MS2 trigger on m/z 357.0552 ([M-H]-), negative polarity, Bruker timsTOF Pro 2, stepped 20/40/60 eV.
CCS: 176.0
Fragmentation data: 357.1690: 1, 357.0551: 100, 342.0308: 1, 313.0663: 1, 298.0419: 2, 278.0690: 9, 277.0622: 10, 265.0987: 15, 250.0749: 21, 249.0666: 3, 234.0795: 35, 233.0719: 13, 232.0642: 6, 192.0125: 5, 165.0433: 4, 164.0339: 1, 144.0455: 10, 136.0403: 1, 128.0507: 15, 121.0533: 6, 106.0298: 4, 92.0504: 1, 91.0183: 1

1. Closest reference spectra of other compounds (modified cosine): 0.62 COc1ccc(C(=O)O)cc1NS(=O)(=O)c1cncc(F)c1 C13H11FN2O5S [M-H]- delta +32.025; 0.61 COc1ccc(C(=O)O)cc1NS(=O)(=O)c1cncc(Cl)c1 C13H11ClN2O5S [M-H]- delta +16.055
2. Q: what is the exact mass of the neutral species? 358.0623
3. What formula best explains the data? C17H14N2O5S
4. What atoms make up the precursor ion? C17H13N2O5S-
5. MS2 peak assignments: 192.0125 C9H6NO2S-, 128.0507 C9H6N-, 121.0533 C7H7NO-
6. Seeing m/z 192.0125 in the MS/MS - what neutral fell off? C8H7NO3
7. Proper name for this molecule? 4-methoxy-3-(quinoline-8-sulfonamido)benzoic acid
8. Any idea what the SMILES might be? COc1ccc(C(=O)O)cc1NS(=O)(=O)c1cccc2cccnc12
